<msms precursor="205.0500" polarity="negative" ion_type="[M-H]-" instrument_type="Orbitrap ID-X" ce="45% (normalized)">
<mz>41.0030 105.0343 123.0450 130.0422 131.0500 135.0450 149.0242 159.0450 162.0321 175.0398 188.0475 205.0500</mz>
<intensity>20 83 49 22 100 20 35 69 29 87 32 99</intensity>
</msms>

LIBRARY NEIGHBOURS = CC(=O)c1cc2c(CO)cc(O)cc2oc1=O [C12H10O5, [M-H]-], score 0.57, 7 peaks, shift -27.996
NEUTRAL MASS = 206.0579
FORMULA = C11H10O4
FRAGMENTS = 188.0475 C11H8O3-, 175.0398 C10H7O3-, 162.0321 C9H6O3-, 159.0450 C10H7O2-, 135.0450 C8H7O2-, 131.0500 C9H7O-, 130.0422 C9H6O-
NEUTRAL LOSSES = CH2O (formaldehyde) to 175.0398
RDBE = 7
CLASS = Isocoumarins and derivatives
SMILES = Cc1cc(O)cc2c(=O)oc(CO)cc12
